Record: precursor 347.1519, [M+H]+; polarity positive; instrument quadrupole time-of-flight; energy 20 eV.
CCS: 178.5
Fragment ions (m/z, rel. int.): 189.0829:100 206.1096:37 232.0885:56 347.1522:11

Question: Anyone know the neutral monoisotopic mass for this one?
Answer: 346.1441
Question: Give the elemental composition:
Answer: C17H19FN4O3
Question: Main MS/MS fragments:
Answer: 232.0885 C12H11FN3O+; 206.1096 C11H13FN3+; 189.0829 C11H10FN2+
Question: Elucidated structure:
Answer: c1ccc(F)c(C(NC(=O)NC2CC(C(=O)O)C2)c2nccn2C)c1
Question: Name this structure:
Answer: (1s,3s)-3-({[(2-fluorophenyl)(1-methyl-1H-imidazol-2-yl)methyl]carbamoyl}amino)cyclobutane-1-carboxylic acid
